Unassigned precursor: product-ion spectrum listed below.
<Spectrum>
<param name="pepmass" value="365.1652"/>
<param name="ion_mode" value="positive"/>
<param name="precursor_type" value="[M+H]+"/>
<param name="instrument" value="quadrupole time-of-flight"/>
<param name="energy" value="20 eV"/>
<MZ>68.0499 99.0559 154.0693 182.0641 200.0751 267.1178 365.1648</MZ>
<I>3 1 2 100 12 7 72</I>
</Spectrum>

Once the [M+H]+ adduct is accounted for, M = 365.1652 - 1.0073 = 364.1579 Da.
Got 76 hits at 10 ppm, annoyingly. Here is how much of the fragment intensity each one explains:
C10H24N10OS2 +0.9 ppm, 100%
C12H19F3N8O2 -1.1 ppm, 100%
C17H24N4O3S +2.8 ppm, 100%
C13H24N4O8 -4.1 ppm, 100%
Fragment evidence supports C17H24N4O3S and C13H24N4O8 equally; accepted formula C17H24N4O3S at +2.8 ppm with RDBE 8.
Which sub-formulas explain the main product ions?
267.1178 C13H19N2O2S+, loss of C4H6N2O
182.0641 C9H12NOS+, loss of C8H13N3O2
Substructures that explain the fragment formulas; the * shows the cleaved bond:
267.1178 *C1CC(O)CN1C(=O)c1sc(CC(C)C)nc1C
182.0641 *C(=O)c1sc(CC(C)C)nc1C
ID: CCc1nnc(C2CC(O)CN2C(=O)c2sc(CC(C)C)nc2C)o1  FORMULA: C17H24N4O3S
Spatial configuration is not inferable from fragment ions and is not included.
